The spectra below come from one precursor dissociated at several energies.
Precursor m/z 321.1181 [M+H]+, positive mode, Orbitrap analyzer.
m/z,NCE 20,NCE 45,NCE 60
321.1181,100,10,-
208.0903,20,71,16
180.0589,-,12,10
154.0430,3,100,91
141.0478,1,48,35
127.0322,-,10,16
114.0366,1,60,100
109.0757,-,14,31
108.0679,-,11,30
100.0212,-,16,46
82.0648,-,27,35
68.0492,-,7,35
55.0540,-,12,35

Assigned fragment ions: 208.0903 C10H14N3S+, 180.0589 C8H10N3S+, 154.0430 C6H8N3S+, 127.0322 C5H7N2S+, 82.0648 C5H8N+, 68.0492 C4H6N+, 55.0540 C4H7+. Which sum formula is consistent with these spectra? C15H17FN4OS. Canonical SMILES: C1C(COc2ccc(F)cn2)CCN1c1nc(C2CC2)ns1.
